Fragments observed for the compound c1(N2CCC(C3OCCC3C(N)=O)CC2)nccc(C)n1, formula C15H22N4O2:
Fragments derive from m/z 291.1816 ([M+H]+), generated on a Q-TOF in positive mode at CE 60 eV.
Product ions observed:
• 77.040 9 [C6H5+]
• 79.055 7 [C6H7+]
• 80.050 16 [C5H6N+]
• 91.055 11 [C7H7+]
• 93.046 57 [C5H5N2+]
• 95.061 10 [C5H7N2+]
• 110.072 7 [C5H8N3+]
• 122.072 100 [C6H8N3+]
• 134.072 7 [C7H8N3+]
• 136.088 10 [C7H10N3+]
• 174.103 8 [C10H12N3+]
• 186.103 7 [C11H12N3+]
CCS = 164.6
